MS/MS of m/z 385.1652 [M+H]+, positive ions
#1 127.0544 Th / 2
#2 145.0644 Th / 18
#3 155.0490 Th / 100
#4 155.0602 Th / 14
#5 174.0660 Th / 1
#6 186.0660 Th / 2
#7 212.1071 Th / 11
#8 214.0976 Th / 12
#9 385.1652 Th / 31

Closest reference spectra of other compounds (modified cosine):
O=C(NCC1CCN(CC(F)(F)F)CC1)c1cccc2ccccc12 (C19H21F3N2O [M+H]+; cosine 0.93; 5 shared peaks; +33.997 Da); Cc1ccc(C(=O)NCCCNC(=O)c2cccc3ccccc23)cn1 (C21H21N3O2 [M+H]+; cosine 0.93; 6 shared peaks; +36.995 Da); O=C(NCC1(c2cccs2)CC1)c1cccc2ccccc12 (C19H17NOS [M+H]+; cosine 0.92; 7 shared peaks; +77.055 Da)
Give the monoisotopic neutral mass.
384.1586
Formula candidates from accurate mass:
C17H27F3O4S (-0.8 ppm), C23H20N4O2 (-1.8 ppm), C16H17FN10O (+2.2 ppm); 50 CHNOPSFCl formulas within 5 ppm
Provide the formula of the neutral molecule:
C23H20N4O2
Please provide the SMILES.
O=C(NCCCn1nc(-c2ccncc2)ccc1=O)c1ccc2ccccc2c1
Instrument:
Orbitrap ID-X
Which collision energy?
merged NCE 20/30/60
